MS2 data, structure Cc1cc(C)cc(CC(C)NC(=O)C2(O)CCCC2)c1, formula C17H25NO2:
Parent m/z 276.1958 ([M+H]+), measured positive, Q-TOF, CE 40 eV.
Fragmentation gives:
(119.086 | 100) [C9H11+] / (147.117 | 7) [C11H15+] / (91.055 | 4) [C7H7+] / (105.070 | 3) [C8H9+]
